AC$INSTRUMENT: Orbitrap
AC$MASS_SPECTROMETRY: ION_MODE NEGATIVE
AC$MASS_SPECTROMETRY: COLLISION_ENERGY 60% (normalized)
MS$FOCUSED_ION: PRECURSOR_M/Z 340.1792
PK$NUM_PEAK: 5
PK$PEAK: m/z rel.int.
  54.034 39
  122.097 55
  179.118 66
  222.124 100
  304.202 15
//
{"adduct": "[M+Cl]-", "neutral_mass": "305.2103", "formula": "C17H27N3O2", "fragments": "304.202 C17H26N3O2-; 222.124 C11H16N3O2-; 179.118 C10H15N2O-", "smiles": "CNc1cc(=O)n(C2CCCCC2)c(=O)n1C1CCCCC1"}
